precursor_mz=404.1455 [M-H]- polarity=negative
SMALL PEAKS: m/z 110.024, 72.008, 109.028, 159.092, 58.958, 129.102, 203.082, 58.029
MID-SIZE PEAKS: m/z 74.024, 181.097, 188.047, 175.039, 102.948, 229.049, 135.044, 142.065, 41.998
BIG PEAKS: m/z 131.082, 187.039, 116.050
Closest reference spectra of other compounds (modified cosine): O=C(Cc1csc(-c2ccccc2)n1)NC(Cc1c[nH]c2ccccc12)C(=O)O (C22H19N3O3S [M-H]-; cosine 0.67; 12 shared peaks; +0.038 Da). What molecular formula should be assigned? C19H23N3O7. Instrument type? Orbitrap ID-X. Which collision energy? NCE 60%.
